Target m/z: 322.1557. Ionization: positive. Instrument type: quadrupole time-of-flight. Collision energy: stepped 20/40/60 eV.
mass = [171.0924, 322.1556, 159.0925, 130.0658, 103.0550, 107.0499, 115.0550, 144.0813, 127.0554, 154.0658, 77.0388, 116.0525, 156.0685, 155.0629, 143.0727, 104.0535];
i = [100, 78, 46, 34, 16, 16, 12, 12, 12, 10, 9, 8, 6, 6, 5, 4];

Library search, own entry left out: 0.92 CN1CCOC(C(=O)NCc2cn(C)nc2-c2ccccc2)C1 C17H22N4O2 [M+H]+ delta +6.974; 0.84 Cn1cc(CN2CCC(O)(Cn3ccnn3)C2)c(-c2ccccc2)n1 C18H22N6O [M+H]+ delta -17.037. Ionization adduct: [M+H]+. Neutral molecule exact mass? 321.1477. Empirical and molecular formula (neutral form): C19H19N3O2. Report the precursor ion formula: C19H20N3O2+. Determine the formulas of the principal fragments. 171.0924 C11H11N2+; 159.0925 C10H11N2+; 130.0658 C9H8N+. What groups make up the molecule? amide, phenol, benzene ring, pyrazole. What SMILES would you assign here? n1c(-c2ccccc2)c(CNC(=O)Cc2cccc(O)c2)cn1C.
